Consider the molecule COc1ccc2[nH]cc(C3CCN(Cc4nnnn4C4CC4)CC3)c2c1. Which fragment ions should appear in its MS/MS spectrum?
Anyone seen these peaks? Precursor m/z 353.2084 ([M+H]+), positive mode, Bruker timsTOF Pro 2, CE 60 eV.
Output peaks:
High, over 30% at m/z 172.077 185.084 200.108.
Mid, 5 to 30% at m/z 70.066 115.055 145.053 145.066 154.067 156.082 157.053 157.089 160.076 168.082 169.089 170.061 184.077.
Ion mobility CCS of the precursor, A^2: 193.7
